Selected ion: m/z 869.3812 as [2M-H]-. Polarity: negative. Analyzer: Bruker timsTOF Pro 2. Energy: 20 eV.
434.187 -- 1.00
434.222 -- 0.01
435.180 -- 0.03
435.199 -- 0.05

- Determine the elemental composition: C20H29N5O4S
